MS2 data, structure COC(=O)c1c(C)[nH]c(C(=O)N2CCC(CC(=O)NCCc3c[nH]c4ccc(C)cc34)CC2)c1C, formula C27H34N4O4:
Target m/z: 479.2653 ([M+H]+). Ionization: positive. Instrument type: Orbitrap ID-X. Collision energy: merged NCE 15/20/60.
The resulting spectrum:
Ion m/z;Relative [%]
479.2651;10
326.1865;9
300.2072;100
282.1969;6
180.0659;2
175.1229;3
158.0964;38
126.0911;73
83.0488;4
82.0648;27
